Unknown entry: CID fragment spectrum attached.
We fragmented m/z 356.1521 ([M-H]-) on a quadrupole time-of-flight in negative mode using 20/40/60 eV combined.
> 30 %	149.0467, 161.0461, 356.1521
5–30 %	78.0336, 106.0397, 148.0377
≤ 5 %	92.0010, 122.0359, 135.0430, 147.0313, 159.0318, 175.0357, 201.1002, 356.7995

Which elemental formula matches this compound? C18H20FN5O2. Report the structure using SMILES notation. Cc1noc2ncnc(NCC(c3ccc(F)cc3)N3CCOCC3)c12.
